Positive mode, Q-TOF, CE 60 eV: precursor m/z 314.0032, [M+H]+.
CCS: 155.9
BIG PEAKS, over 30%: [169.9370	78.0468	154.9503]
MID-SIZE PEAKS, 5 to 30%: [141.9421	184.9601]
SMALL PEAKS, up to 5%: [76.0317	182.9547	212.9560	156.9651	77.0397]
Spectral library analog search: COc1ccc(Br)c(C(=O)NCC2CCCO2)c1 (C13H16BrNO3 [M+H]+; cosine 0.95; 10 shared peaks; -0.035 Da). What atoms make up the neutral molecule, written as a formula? C12H12BrNO4. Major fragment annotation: 212.9560 C8H6BrO2+; 184.9601 C7H6BrO+; 169.9370 C6H3BrO+; 154.9503 C6H4Br+; 141.9421 C5H3Br+; 78.0468 C6H6+; 76.0317 C6H4+. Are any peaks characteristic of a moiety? 77.0397 = phenyl. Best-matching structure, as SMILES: COc1ccc(Br)c(C(=O)NC2(C(=O)O)CC2)c1. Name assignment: 1-(2-bromo-5-methoxybenzamido)cyclopropane-1-carboxylic acid.
